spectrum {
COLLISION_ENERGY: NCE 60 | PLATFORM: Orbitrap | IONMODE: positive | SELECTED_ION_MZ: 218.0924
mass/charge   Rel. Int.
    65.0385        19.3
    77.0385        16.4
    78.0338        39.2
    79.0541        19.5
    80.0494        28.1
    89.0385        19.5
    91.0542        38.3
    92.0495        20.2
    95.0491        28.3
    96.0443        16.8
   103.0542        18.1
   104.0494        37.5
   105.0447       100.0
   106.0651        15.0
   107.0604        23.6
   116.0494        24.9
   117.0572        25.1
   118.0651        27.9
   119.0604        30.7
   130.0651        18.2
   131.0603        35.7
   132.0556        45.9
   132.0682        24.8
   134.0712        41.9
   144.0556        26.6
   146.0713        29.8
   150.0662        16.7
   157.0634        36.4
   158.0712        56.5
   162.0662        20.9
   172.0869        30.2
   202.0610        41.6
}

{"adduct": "[M+H]+", "fragments": "158.0712 C9H8N3+; 134.0712 C7H8N3+; 132.0556 C7H6N3+", "formula": "C11H11N3O2", "name": "6-cyclopropyl-1-methyl-1H-pyrazolo[3,4-b]pyridine-4-carboxylic acid", "smiles": "Cn1ncc2c(C(=O)O)cc(C3CC3)nc21"}
